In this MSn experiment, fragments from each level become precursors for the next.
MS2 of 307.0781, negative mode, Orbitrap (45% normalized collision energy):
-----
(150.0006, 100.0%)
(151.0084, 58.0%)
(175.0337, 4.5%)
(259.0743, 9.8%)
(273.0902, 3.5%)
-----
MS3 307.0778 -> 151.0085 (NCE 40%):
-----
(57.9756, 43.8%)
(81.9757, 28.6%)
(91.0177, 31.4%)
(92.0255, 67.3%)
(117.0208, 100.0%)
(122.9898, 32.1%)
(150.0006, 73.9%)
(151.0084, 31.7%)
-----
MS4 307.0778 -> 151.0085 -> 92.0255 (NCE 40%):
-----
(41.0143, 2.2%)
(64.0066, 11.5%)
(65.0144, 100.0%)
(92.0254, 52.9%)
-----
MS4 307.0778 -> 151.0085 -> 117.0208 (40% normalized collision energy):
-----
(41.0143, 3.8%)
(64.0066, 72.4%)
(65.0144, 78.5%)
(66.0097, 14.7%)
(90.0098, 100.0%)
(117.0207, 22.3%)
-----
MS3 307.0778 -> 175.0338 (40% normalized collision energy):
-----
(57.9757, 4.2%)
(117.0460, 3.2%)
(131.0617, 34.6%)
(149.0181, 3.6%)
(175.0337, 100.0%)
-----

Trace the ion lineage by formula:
C15H11N6S- -(C10H8N2)-> C5H3N4S- -(CHNS)-> C4H2N3-
C15H11N6S- -(C10H8N2)-> C5H3N4S- -(H2S)-> C5HN4-
C15H11N6S- -(C6H4N4)-> C9H7N2S-
Question: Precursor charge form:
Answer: [M-H]-
Question: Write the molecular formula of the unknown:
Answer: C15H12N6S
Question: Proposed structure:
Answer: Cc1nc2ccccc2nc1CSc1ncnc2nc[nH]c12
